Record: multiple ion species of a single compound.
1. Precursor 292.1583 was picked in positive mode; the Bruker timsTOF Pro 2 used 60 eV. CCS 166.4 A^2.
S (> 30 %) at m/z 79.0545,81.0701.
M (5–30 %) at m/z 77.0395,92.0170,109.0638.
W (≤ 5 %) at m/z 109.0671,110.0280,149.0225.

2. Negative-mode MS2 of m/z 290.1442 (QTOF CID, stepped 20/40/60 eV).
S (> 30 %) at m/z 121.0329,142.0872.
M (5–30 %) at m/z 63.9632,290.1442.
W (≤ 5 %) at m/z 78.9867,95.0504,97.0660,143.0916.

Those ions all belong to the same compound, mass 291.1510 from 292.1583 as [M+H]+; 291.1515 from 290.1442 as [M-H]-.
1. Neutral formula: C13H25NO4S
2. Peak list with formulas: from the [M-H]- precursor, 142.0872 C7H12NO2-, 121.0329 C4H9O2S-, 97.0660 C6H9O-, 95.0504 C6H7O-, 63.9632 O2S-
3. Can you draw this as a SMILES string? CC(C)(C)S(=O)(=O)CCNC(=O)C1(O)CCCCC1
